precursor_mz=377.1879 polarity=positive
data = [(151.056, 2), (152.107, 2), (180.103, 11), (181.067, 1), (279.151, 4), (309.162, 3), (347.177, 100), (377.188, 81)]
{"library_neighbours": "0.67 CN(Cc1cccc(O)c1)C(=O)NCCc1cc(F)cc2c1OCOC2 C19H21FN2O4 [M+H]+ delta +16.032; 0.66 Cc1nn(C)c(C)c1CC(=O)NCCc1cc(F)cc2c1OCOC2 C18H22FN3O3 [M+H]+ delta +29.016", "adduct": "[M+H]+", "formula": "C20H25FN2O4", "fragments": "347.177 C19H24FN2O3+; 279.151 C15H20FN2O2+", "groups": "amide, benzene ring, piperidine, aryl fluoride", "smiles": "O=C(NCCc1cc(F)cc2c1OCOC2)C1CCCN(C(=O)C2CC2)C1", "name": "1-cyclopropanecarbonyl-N-[2-(6-fluoro-2,4-dihydro-1,3-benzodioxin-8-yl)ethyl]piperidine-3-carboxamide", "instrument": "Bruker timsTOF Pro 2", "collision_energy": "20 eV", "ccs": "183.3"}
